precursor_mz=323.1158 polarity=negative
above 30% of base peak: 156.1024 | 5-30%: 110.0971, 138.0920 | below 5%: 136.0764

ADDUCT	[M-H]-
CANDIDATE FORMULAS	C10H16N10OS (+0.5 ppm), C16H21ClN2O3 (-3.1 ppm), C13H24O7S (-3.7 ppm); 23 CHNOPSFCl formulas within 5 ppm
FORMULA	C16H21ClN2O3
SMILES	O=C(O)CCC1CCCCN1C(=O)NCc1cccc(Cl)c1
INSTRUMENT	Orbitrap ID-X
COLLISION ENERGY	NCE 60
